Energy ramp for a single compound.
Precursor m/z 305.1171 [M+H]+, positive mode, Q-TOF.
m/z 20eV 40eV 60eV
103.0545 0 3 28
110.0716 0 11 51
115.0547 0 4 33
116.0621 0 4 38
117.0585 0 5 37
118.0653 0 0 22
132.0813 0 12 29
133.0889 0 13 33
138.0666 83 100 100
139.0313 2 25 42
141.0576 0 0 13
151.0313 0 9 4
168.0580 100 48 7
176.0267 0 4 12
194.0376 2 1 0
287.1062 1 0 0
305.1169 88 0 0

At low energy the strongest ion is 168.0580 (C9H11ClN+), but at high energy 138.0666 (C6H8N3O+) outgrows it.
Fragments	176.0267 C10H7ClN+; 168.0580 C9H11ClN+; 141.0576 C10H7N+; 139.0313 C8H8Cl+; 138.0666 C6H8N3O+; 133.0889 C9H11N+; 132.0813 C9H10N+; 118.0653 C8H8N+
Formula	C15H17ClN4O
Smiles	Cc1cc(NC(=O)N2CCc3ccc(Cl)cc3C2)nn1C
